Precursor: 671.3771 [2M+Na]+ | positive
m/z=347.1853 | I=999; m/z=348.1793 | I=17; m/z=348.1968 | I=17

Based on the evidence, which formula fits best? C19H24N4O. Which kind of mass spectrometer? Bruker timsTOF Pro 2. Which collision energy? 40 eV. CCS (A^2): 243.9.
